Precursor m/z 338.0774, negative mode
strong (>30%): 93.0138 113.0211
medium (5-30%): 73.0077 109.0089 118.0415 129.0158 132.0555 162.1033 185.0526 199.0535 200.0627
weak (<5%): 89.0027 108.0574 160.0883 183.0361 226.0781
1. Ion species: [M-H]-
2. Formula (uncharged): C15H15F2N3O2S
3. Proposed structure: O=S(=O)(Nc1cccnc1N1CCCC1)c1cc(F)ccc1F
4. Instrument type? Bruker timsTOF Pro 2
5. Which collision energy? 60 eV
6. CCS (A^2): 171.1
